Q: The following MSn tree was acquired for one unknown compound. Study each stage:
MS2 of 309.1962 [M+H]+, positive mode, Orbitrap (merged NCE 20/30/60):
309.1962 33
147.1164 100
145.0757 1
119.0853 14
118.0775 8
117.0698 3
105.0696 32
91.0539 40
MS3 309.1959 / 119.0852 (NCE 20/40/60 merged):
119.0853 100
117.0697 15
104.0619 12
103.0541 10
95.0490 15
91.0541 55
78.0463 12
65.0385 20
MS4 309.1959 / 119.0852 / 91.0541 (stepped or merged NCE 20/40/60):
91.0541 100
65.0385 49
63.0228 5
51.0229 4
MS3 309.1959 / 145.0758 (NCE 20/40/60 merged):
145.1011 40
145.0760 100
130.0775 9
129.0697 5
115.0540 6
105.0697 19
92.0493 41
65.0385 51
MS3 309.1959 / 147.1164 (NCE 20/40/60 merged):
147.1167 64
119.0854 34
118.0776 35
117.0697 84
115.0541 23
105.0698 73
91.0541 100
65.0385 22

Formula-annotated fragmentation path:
C20H25N2O+, minus C11H14N2O gives C9H11+, minus C2H4 gives C7H7+
C20H25N2O+, minus C11H16O gives C9H9N2+
C20H25N2O+, minus C9H10N2O gives C11H15+
FORMULA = C20H24N2O
SMILES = c1cccc2nc(C(C)O)n(Cc3ccc(C(C)CC)cc3)c12
